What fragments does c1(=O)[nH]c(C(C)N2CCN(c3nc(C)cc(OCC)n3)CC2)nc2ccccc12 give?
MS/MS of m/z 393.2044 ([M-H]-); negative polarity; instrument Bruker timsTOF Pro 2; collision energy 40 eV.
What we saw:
#Product m/z,Height %,label
124.051,25,C5H6N3O-
145.041,7,C8H5N2O-
150.067,14,C7H8N3O-
152.083,16,C7H10N3O-
171.056,24,C10H7N2O-
173.071,12,C10H9N2O-
188.083,7,C10H10N3O-
212.083,6,C12H10N3O-
214.099,23,C12H12N3O-
228.114,11,C13H14N3O-
365.174,24,C19H21N6O2-
393.206,100,C21H25N6O2-
Collision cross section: 207.5
